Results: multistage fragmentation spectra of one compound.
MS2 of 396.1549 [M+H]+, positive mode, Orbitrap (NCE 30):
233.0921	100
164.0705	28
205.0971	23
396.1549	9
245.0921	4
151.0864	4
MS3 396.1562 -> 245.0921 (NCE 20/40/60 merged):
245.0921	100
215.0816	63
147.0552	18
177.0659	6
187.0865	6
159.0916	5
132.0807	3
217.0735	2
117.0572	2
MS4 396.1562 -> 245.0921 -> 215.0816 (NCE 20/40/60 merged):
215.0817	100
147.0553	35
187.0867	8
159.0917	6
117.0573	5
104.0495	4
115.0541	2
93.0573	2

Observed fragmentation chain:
C21H22N3O5+ -(C8H9NO2)-> C13H13N2O3+ -(CH2O)-> C12H11N2O2+
Assigned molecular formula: C21H21N3O5
Tentative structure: c1nc2c(cc1NC(=O)C1CC(=O)N(c3ccc4c(c3)OCCO4)C1)COCC2
